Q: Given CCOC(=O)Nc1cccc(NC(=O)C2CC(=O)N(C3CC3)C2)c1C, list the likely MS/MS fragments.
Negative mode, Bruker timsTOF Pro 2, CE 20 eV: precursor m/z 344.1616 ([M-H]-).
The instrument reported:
#m/z | intensité | attribution
147.0570 | 13 | C8H7N2O-
150.0560 | 5 | C8H8NO2-
229.0622 | 4 | C12H9N2O3-
255.1142 | 4 | C15H15N2O2-
298.1202 | 100 | C16H16N3O3-
344.1621 | 90 | C18H22N3O4-
